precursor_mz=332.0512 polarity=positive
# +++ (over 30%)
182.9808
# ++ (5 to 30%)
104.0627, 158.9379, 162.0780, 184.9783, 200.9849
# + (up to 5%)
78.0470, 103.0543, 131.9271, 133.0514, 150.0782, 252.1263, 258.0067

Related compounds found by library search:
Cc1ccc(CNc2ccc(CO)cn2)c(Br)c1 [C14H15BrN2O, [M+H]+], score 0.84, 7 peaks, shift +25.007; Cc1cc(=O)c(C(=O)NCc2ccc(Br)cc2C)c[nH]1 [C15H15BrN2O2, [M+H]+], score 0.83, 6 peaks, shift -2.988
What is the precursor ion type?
[M+H]+
Which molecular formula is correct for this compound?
C14H14BrN5
Neutral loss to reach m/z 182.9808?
C6H7N5
Contained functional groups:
benzene ring, imidazole, pyrimidine, aryl bromide
Structure, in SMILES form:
Cc1cc(Br)ccc1CNc1ncnc2c1ncn2C
MS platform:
Bruker timsTOF Pro 2
Collision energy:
40 eV
CCS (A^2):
239.3
